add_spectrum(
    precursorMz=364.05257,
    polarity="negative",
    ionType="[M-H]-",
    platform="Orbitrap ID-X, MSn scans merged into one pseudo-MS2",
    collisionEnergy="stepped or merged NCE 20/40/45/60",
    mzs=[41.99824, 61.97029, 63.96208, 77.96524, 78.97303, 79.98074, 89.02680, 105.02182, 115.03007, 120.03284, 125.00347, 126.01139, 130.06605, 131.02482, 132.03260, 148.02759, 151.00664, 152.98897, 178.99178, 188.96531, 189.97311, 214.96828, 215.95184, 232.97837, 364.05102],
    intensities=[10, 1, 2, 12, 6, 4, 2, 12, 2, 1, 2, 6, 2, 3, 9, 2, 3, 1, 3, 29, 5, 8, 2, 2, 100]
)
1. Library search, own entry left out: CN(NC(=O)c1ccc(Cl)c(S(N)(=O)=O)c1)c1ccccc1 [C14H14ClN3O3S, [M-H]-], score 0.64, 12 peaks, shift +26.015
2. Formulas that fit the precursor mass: C16H16ClN3O3S (-0.7 ppm), C14H10ClF2N7O (-1.4 ppm), C8H18Cl2FN7O2S (-1.5 ppm), C23H12NO2P (-2.0 ppm), C8H15Cl2F2N7O3 (+4.6 ppm); 66 CHNOPSFCl formulas within 5 ppm
3. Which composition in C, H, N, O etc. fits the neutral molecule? C16H16ClN3O3S
4. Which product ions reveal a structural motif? 41.99824 = cyanate
5. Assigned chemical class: Benzenesulfonamides
6. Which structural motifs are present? amide; aniline nitrogen; sulfonamide; benzene ring; aryl chloride
7. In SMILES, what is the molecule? CC1Cc2ccccc2N1NC(=O)c1ccc(Cl)c(S(N)(=O)=O)c1
8. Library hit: Indapamide
